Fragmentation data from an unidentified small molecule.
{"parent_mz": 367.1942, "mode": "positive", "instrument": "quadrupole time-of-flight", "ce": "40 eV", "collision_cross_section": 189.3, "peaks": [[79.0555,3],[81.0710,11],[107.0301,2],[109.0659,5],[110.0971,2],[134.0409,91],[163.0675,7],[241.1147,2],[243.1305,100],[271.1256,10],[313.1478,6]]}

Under [M+H]+, neutral M equals 367.1942 - 1.0073 = 366.1869 Da.
Candidate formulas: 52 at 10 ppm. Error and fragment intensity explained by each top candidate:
C18H24F2N4O2 +0.5 ppm, 86%
C19H28FN2O2P -0.9 ppm, 88%
C21H23FN4O +3.6 ppm, 93%
Preferred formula C21H23FN4O -- +3.6 ppm, RDBE 12, strongest fragment support.
Subformula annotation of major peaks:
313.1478 C17H18FN4O+, loss of C4H6
271.1256 C16H16FN2O+, loss of C5H8N2
243.1305 C15H16FN2+, loss of C6H8N2O
163.0675 C9H8FN2+, loss of C12H16N2O
134.0409 C8H5FN+, loss of C13H19N3O
81.0710 C6H9+, loss of C15H15FN4O
Structural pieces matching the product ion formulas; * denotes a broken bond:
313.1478 *c1noc(C23CCCC2CN(Cc2cc(C#N)ccc2F)C3)n1
243.1305 *C12CCCC1CN(Cc1cc(C#N)ccc1F)C2
134.0409 *Cc1cc(C#N)ccc1F
Record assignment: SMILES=N#Cc1ccc(F)c(CN2CC3CCCC3(c3nc(CC4CC4)no3)C2)c1; formula=C21H23FN4O
